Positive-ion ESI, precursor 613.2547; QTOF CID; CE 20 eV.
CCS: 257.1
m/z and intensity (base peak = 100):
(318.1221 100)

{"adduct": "[2M+Na]+", "neutral_mass": "295.1321", "formula": "C17H17N3O2", "precursor_ion": "C34H34N6NaO4+", "fragments": "318.1221 C17H17N3NaO2+"}
